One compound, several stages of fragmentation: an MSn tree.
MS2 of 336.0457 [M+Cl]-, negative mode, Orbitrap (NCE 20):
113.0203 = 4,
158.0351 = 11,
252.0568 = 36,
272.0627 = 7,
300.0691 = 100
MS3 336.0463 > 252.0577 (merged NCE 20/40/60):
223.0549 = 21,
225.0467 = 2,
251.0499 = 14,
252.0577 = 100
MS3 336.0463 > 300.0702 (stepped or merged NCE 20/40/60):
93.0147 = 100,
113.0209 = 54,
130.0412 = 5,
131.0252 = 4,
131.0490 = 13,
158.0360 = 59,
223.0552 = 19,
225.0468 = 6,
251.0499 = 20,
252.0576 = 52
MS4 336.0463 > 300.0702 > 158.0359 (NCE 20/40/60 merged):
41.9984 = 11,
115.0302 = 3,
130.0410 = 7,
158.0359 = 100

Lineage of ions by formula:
C14H9ClF2N5O- -(ClH)-> C14H8F2N5O-
{"formula": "C14H9F2N5O", "smiles": "O=C(Nc1ccc(-n2cnnn2)cc1)c1ccc(F)cc1F"}
